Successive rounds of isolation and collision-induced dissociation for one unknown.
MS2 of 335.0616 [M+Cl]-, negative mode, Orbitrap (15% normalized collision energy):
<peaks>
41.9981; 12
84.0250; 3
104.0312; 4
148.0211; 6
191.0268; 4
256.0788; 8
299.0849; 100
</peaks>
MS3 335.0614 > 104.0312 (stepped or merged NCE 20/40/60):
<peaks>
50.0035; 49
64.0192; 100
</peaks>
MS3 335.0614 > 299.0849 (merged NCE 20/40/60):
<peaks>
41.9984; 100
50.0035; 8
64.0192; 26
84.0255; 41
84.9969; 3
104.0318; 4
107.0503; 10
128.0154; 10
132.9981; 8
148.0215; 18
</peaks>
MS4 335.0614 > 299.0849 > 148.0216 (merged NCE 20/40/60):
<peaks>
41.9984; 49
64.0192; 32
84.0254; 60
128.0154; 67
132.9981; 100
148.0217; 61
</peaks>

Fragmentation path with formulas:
C13H14ClF2N2O4- -(C9H10ClNO4)-> C4H4F2N-
C13H14ClF2N2O4- -(ClH)-> C13H13F2N2O4- -(C8H9NO2)-> C5H4F2NO2-
formula	C13H14F2N2O4
smiles	NC(=O)C(F)(F)C1(O)CN(C(=O)OCc2ccccc2)C1
